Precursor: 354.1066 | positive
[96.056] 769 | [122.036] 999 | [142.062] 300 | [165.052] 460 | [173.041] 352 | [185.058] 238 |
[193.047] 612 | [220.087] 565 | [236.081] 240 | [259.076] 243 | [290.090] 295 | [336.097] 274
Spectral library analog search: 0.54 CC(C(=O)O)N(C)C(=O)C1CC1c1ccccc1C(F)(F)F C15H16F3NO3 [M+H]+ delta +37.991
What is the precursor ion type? [M+H]+
Deduce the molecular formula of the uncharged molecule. C16H14F3N3O3
Structure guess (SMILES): O=C(O)Cn1ccc(NC(=O)C2CC2c2ccccc2C(F)(F)F)n1
MS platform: Bruker timsTOF Pro 2
Which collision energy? 40 eV
CCS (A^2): 178.1
